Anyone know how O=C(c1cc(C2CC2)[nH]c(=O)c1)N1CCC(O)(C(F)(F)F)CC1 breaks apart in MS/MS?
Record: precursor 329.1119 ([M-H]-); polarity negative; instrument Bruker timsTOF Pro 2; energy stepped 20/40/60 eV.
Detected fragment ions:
<mzs>68.996 134.060 177.067 259.109 329.112</mzs>
<intensities>3 4 39 100 19</intensities>
<ann>"CF3-" "C8H8NO-" "C9H9N2O2-" "C14H15N2O3-" "C15H16F3N2O3-"</ann>
